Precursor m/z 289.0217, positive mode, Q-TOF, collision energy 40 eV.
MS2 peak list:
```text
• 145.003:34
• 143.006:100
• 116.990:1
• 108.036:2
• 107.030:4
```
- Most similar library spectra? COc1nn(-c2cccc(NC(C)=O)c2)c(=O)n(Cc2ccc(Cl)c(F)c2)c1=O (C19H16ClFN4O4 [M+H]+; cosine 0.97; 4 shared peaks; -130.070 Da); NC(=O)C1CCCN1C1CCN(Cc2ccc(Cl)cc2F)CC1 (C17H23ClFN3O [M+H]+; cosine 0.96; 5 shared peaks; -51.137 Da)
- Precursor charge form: [M+H]+
- State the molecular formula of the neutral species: C11H10ClFN2O2S
- Precursor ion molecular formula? C11H11ClFN2O2S+
- Assign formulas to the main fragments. 143.006 C7H5ClF+; 107.030 C7H4F+
- Compute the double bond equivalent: 7
- Annotation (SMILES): CS(=O)(=O)c1nccn1Cc1ccc(F)cc1Cl
